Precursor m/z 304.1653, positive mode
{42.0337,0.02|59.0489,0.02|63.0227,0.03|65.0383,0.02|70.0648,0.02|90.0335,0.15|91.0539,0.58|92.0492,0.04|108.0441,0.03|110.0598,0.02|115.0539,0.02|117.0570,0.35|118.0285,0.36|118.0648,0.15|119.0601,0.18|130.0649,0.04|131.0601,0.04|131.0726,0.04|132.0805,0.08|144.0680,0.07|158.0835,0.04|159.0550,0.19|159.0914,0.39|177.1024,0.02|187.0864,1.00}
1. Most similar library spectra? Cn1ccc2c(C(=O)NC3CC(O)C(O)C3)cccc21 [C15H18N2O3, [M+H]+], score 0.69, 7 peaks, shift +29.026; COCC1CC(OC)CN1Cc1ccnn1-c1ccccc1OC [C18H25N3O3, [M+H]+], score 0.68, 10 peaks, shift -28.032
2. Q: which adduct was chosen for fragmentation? [M+H]+
3. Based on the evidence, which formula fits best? C16H21N3O3
4. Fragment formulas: 187.0864 C11H11N2O+; 159.0914 C10H11N2+; 159.0550 C9H7N2O+; 119.0601 C7H7N2+; 118.0648 C8H8N+; 118.0285 C7H4NO+; 117.0570 C8H7N+; 90.0335 C6H4N+
5. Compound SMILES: COC(=O)CCCNC(=O)c1ccc(N2CCC(C)=N2)cc1
6. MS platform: Orbitrap ID-X
7. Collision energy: 60% (normalized)
